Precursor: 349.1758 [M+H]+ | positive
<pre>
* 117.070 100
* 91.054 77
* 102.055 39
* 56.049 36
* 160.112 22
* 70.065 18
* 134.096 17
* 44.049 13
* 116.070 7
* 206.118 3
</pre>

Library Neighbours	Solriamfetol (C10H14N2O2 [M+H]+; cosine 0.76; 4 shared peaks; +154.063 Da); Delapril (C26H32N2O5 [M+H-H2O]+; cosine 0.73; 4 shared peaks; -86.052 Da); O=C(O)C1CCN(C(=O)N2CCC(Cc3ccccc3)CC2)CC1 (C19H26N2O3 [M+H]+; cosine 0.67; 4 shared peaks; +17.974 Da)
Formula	C18H24N2O5
Diagnostic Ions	91.054 = benzyl/tropylium, 70.065 = pyrrolinium (proline/pyrrolidine immonium)
Class	Organic acids and derivatives > Carboxylic acids and derivatives > Amino acids, peptides, and analogues
Groups	carboxylic acid; amide; secondary amine; benzene ring; pyrrolidine
Name	Enalaprilat
Smiles	c1(CCC(NC(C)C(=O)N2CCCC2C(=O)O)C(=O)O)ccccc1
Instrument	Orbitrap ID-X
Collision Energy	NCE 60
